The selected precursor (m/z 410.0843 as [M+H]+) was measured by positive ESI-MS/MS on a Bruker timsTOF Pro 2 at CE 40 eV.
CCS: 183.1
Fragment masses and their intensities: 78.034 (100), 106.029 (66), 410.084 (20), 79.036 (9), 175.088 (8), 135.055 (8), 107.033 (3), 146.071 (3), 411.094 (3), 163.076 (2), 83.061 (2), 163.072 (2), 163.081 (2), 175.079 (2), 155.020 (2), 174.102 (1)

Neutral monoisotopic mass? 409.0766. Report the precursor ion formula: C17H20N3O5S2+. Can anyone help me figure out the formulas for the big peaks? 175.088 C10H11N2O+, 135.055 C7H7N2O+, 106.029 C6H4NO+, 78.034 C5H4N+. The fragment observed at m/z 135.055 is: C7H7N2O+. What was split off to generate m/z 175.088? C7H9NO4S2. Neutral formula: C17H19N3O5S2. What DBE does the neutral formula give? 10. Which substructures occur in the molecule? amide, sulfonamide, benzene ring, pyridine, pyrrolidine. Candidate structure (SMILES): CS(=O)(=O)c1cccc(S(=O)(=O)NC2CCN(C(=O)c3ccccn3)C2)c1. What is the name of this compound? 3-methanesulfonyl-N-[1-(pyridine-2-carbonyl)pyrrolidin-3-yl]benzene-1-sulfonamide.
